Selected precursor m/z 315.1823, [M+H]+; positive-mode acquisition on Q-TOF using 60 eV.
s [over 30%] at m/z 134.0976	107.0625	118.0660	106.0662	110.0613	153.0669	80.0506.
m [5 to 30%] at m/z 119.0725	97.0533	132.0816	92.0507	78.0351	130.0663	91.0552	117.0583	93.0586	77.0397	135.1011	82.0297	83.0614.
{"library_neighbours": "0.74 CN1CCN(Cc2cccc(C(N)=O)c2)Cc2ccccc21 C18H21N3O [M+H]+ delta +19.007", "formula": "C17H22N4O2", "fragments": "134.0976 C9H12N+; 118.0660 C8H8N+; 107.0625 C6H7N2+", "smiles": "Cc1cc(CCNC(=O)N2CC(C)(C)C2c2cccnc2)on1"}
